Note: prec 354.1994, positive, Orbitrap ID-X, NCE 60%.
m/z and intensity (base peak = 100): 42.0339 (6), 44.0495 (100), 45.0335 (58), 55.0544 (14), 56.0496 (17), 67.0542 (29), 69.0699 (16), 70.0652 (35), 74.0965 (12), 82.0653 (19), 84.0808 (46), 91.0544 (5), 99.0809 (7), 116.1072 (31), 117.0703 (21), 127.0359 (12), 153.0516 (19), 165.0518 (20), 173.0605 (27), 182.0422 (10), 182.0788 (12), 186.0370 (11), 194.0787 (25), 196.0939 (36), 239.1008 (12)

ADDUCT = [M+H]+
FORMULA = C18H25F2N3O2
SMILES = COCC1CCN(C(=O)NC2CCN(C)C2c2ccc(F)c(F)c2)C1
